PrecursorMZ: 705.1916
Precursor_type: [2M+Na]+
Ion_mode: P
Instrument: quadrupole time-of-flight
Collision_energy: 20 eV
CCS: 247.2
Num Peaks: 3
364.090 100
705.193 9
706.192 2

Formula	C15H17F2N3O2S
